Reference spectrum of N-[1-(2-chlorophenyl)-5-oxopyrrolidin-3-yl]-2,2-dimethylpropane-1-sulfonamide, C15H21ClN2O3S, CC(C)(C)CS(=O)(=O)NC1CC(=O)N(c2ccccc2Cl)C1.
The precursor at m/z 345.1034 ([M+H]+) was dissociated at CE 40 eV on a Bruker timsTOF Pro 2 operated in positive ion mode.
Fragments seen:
masses <- c(194.037, 152.026, 169.053, 138.011, 168.045, 166.042, 211.063, 117.057, 130.065, 131.071, 132.070)
heights <- c(100, 40, 24, 22, 20, 16, 14, 13, 13, 11, 6)
